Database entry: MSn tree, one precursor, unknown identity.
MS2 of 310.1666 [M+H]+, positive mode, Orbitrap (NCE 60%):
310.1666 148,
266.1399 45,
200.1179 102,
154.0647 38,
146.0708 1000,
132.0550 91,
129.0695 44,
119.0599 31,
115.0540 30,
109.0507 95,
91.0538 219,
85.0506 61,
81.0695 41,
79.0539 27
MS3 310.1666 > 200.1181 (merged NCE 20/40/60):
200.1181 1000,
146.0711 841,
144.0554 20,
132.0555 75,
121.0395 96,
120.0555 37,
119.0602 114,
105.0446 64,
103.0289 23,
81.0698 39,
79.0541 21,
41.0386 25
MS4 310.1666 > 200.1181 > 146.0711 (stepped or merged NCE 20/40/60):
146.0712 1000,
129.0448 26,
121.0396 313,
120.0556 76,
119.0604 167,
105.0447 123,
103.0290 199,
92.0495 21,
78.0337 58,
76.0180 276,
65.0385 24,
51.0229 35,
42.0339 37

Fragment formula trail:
C17H20N5O+ -(C5H6N2O)-> C12H14N3+ -(C4H6)-> C8H8N3+
Q: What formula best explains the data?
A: C17H19N5O
Q: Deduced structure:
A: Cc1cnc(OCC2CCCN(c3ccc(C#N)cn3)C2)nc1
